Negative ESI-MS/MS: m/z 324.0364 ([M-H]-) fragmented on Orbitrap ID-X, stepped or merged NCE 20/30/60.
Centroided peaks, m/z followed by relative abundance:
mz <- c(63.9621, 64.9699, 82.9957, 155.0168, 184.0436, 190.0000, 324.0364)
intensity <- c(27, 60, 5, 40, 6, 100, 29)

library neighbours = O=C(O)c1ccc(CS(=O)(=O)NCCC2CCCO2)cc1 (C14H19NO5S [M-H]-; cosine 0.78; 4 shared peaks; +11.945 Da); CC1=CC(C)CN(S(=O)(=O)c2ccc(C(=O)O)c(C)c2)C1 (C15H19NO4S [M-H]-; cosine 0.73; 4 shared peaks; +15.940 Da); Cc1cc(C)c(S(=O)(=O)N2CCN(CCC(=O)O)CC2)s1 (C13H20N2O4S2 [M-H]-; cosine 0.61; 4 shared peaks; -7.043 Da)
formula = C14H15NO4S2
fragments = 190.0000 C6H8NO2S2-; 184.0436 C8H10NO2S-; 155.0168 C7H7O2S-; 64.9699 HO2S-; 63.9621 O2S-
smiles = Cc1ccc(C(=O)O)cc1S(=O)(=O)N(C)Cc1cccs1
